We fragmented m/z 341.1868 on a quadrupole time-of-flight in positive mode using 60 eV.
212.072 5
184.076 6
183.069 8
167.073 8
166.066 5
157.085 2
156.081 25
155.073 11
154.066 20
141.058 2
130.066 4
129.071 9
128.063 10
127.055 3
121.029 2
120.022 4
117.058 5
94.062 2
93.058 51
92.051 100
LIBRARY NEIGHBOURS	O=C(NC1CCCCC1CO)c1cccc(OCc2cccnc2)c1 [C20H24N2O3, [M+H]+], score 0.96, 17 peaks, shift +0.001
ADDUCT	[M+H]+
NEUTRAL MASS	340.1787
FORMULA	C20H24N2O3
PRECURSOR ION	C20H25N2O3+
GROUPS	amide, alcohol, benzene ring, pyridine, piperidine
SMILES	CC1CC(CO)CCN1C(=O)c1cccc(OCc2cccnc2)c1
